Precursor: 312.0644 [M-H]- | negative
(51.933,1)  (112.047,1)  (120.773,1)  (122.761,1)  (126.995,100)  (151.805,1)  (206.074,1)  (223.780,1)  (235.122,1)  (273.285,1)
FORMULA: C14H16ClNO5
GROUPS: carboxylic acid, amide, benzene ring, morpholine, aryl chloride
SMILES: O(CCC(=O)N1CCOCC1C(=O)O)c1ccccc1Cl
INSTRUMENT: Bruker timsTOF Pro 2
COLLISION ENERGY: 60 eV
CCS: 238.8
